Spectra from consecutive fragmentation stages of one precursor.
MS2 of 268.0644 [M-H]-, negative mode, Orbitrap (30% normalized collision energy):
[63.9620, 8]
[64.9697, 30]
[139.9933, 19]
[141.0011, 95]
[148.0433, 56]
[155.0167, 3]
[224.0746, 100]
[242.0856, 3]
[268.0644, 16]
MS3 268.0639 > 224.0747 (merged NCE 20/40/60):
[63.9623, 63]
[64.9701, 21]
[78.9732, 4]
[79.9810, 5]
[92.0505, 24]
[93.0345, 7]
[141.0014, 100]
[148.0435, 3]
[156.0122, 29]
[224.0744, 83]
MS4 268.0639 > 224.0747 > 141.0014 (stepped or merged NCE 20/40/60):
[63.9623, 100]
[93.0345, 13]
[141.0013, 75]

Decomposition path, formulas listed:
C12H14NO4S- -(CO2)-> C11H14NO2S- -(C5H9N)-> C6H5O2S-
Q: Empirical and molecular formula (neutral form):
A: C12H15NO4S
Q: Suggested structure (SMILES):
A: O=S(=O)(c1ccc(C(=O)O)cc1)N1CCCCC1
